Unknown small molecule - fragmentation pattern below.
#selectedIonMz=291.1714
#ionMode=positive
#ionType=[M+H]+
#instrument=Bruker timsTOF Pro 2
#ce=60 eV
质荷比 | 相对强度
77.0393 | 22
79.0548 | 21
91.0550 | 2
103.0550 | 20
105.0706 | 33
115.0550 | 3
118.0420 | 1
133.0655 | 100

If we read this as [M+H]+, the neutral should be 291.1714 - 1.0073 = 290.1641 Da.
Considering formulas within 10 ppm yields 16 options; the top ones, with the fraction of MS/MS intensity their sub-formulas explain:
C16H22N2O3 +3.7 ppm, 100%
C14H19FN6 -4.8 ppm, 50%
C16H22F4 -5.7 ppm, 38%
C11H20F2N6O -8.8 ppm, 39%
C9H19FN8O2 +9.0 ppm, 39%
The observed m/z 133.0655 matches C9H9O+, which is contained in C16H22N2O3 and absent from C14H19FN6.
Formula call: C16H22N2O3 | +3.7 ppm | RDBE 7
The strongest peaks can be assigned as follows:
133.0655 C9H9O+, loss of C7H14N2O2
115.0550 C9H7+, loss of C7H16N2O3
105.0706 C8H9+, loss of C8H14N2O3
103.0550 C8H7+, loss of C8H16N2O3
79.0548 C6H7+, loss of C10H16N2O3
77.0393 C6H5+, loss of C10H18N2O3; phenyl
Fragment-to-structure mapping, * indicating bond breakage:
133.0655 *Cc1ccc2c(c1)CCO2
Candidate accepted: COCC1(C(N)=O)CCCN1Cc1ccc2c(c1)CCO2, C16H22N2O3.
Caveat: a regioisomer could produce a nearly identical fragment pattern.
